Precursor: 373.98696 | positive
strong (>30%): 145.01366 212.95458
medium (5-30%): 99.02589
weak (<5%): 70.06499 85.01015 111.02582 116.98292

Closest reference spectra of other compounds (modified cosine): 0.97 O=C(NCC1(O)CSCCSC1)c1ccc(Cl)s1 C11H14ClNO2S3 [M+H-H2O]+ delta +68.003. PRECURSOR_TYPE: [M+H-H2O]+. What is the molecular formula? C14H18BrNO3S2. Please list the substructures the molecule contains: amide; alcohol; methoxy; thioether; benzene ring; aryl bromide. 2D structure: O(C)c1ccc(Br)c(C(=O)NCC2(O)CSCCSC2)c1. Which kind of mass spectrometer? Orbitrap ID-X. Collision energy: NCE 30.
